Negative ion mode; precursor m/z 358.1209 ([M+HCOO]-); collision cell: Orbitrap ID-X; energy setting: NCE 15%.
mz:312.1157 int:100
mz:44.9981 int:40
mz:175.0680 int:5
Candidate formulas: C17H16FN3O2 (+0.1 ppm), C18H20NO2P (-1.5 ppm), C12H16F5N3O (+4.3 ppm), C9H23N5O3S2 (-4.9 ppm); 19 CHNOPSFCl formulas within 5 ppm. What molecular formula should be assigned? C17H16FN3O2. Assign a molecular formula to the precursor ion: C18H17FN3O4-. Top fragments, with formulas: 312.1157 C17H15FN3O2-, 175.0680 C10H8FN2-. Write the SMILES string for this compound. c1(F)ccc(-c2cc(C(=O)NCCc3ccoc3)n(C)n2)cc1.
